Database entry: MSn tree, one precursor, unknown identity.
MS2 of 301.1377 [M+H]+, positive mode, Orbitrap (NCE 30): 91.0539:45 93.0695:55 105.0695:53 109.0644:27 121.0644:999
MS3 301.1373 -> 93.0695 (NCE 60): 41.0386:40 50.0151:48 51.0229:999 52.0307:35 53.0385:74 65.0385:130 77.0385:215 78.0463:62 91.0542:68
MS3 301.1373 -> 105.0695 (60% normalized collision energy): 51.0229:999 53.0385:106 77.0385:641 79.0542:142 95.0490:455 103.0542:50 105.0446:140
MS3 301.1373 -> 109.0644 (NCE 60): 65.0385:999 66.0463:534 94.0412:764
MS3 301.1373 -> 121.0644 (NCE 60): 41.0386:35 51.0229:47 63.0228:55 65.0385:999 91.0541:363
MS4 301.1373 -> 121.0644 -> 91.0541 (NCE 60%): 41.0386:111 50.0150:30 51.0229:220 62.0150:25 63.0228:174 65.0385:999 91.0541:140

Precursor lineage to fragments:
C17H21N2OS+ -(C10H12N2OS)-> C7H9+
C17H21N2OS+ -(C9H12N2OS)-> C8H9+
C17H21N2OS+ -(C10H12N2S)-> C7H9O+
C17H21N2OS+ -(C9H12N2S)-> C8H9O+ -(CH2O)-> C7H7+
FORMULA: C17H20N2OS
SMILES: c1ccc(OC)c(CNC(=S)NCCc2ccccc2)c1
NAME: Thiourea, 1-(2-methoxybenzyl)-3-phenethyl-
